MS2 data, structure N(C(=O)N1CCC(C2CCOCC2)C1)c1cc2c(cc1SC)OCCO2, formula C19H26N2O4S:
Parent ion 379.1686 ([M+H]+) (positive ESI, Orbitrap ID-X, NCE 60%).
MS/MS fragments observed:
strong (>30%): 55.0542 67.0541 79.0541 91.0541 93.0698 95.0854 110.0964
medium (5-30%): 70.0650 81.0698 83.0491 109.1011 209.0142
